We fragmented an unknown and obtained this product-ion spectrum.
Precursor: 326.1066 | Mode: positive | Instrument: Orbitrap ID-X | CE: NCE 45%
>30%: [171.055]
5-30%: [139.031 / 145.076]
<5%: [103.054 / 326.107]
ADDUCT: [M+H]+
FORMULA: C18H16ClN3O
NAME: N-[2-(4-CHLOROPHENYL)ETHYL]-1-(PYRIDIN-3-YL)-1H-PYRROLE-2-CARBOXAMIDE
SMILES: O=C(NCCc1ccc(Cl)cc1)c1cccn1-c1cccnc1
